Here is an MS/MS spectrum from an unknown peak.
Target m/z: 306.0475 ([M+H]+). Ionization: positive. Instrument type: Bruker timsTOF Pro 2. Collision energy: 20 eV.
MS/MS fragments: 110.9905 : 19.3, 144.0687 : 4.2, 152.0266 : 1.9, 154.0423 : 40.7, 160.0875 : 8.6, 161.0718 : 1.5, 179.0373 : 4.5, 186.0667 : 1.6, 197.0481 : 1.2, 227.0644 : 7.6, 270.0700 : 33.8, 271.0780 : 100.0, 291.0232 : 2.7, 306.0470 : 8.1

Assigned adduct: [M+H]+. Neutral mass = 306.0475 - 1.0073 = 305.0402 Da.
Even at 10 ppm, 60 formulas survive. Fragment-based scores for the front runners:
C6H14Cl2FN7S +3.2 ppm, 96%
C14H12ClN3OS +4.1 ppm, 100%
C13H14Cl2FNO2 +5.4 ppm, 82%
Top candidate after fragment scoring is C14H12ClN3OS at +4.1 ppm with RDBE 10.
Which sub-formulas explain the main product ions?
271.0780 C14H13N3OS+, loss of a chlorine radical (Cl)
270.0700 C14H12N3OS+, loss of hydrogen chloride (ClH)
160.0875 C9H10N3+, loss of C5H3ClOS
154.0423 C8H9ClN+, loss of C6H4N2OS
For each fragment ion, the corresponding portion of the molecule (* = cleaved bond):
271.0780 *c1cccc(NCc2noc(-c3cccs3)n2)c1C
270.0700 *c1cccc(NCc2noc(-c3cccs3)n2)c1C
154.0423 *CNc1cccc(Cl)c1C
Formula C14H12ClN3OS - structure n1c(CNc2cccc(Cl)c2C)noc1-c1cccs1.
